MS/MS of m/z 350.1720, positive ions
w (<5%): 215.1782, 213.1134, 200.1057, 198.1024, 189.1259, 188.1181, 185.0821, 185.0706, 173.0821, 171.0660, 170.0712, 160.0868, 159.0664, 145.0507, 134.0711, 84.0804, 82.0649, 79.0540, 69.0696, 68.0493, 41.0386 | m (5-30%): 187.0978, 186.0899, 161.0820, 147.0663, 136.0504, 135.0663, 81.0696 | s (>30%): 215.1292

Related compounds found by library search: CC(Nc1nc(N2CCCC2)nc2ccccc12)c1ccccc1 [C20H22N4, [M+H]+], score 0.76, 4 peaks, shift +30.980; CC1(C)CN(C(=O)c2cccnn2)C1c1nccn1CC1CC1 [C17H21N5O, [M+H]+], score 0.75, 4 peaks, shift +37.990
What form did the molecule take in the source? [M+H]+
Monoisotopic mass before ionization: 349.1651
Elemental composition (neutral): C18H19N7O
Give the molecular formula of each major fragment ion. 215.1292 C12H15N4+; 187.0978 C10H11N4+; 186.0899 C10H10N4+; 161.0820 C8H9N4+; 147.0663 C7H7N4+; 136.0504 C6H6N3O+; 135.0663 C6H7N4+; 81.0696 C6H9+
Which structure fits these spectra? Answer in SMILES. c1cn2nc(OCC3CCN(c4ccn5nccc5n4)CC3)ccc2n1
Instrument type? Orbitrap ID-X
CE: NCE 60
